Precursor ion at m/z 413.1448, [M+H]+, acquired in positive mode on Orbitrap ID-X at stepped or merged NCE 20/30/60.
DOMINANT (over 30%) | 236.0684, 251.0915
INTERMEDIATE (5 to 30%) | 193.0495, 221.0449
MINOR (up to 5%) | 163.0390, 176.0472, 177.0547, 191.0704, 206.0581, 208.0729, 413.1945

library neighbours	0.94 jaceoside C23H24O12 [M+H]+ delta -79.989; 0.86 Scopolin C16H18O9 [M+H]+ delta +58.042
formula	C19H24O10
groups	alcohol; methoxy; glycoside; benzene ring
smiles	COc1cc(C)c2c(OC)c(C)c(=O)oc2c1OC1OC(CO)C(O)C(O)C1O
